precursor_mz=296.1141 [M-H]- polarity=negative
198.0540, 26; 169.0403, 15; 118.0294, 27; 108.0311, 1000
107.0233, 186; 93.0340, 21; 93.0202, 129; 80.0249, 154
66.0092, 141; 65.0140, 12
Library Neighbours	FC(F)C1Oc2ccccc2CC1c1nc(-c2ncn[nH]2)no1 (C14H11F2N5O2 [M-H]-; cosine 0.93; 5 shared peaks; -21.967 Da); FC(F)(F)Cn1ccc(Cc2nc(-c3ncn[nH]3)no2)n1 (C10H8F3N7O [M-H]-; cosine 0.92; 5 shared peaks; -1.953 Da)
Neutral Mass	297.1226
Candidate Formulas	C10H16ClN9 (-1.2 ppm), C9H20ClN5O4 (+3.3 ppm), C8H20N5O5P (+3.9 ppm), C15H15N5O2 (-4.0 ppm), C13H14F3N5 (+4.2 ppm); 13 CHNOPSFCl formulas within 5 ppm
Formula	C15H15N5O2
Precursor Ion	C15H14N5O2-
Smiles	C1C(c2nc(-c3ncn[nH]3)no2)c2ccccc2OC1(C)C
Instrument	Orbitrap ID-X
Collision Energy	NCE 60
